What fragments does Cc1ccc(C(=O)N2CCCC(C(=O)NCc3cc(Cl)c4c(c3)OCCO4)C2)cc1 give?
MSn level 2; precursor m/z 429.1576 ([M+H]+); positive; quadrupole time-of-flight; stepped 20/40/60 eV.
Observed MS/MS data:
91.0549;202 C7H7+
119.0497;575 C8H7O+
155.0263;47 C8H8ClO+
157.0056;58 C7H6ClO2+
165.0106;25 C9H6ClO+
183.0213;1000 C9H8ClO2+
230.1181;86 C14H16NO2+
429.1582;312 C23H26ClN2O4+
Ion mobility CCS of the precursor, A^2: 204.0
